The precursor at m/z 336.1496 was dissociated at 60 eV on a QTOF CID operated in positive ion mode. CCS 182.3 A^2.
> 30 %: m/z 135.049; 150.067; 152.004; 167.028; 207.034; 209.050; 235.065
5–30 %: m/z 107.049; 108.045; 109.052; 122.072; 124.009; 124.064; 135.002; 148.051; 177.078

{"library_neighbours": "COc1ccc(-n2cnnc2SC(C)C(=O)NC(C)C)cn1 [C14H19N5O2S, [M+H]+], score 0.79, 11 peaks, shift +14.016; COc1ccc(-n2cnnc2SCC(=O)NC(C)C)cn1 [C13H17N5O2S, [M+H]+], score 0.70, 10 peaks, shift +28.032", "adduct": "[M+H]+", "neutral_mass": "335.1416", "formula": "C15H21N5O2S", "precursor_ion": "C15H22N5O2S+", "rdbe": "8", "groups": "amide, methoxy, thioether, pyridine", "smiles": "COc1ccc(-n2cnnc2SC(C)C(=O)NC(C)(C)C)cn1"}
